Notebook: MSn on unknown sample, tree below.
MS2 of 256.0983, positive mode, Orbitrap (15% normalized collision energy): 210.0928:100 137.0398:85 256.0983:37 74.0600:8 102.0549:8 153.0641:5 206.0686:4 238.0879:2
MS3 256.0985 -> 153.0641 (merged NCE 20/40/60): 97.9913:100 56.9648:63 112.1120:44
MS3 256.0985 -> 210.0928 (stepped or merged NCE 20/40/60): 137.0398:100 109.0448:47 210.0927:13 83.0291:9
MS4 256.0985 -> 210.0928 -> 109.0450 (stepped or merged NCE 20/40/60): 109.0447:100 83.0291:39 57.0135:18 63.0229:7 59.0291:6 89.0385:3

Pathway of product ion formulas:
C12H15FNO4+ -(CH2O2)-> C11H13FNO2+ -(C4H7NO2)-> C7H6F+
Q: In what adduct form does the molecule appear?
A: [M+H]+
Q: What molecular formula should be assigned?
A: C12H14FNO4
Q: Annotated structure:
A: Cc1ccc(F)c(C(=O)NCC(C)(O)C(=O)O)c1
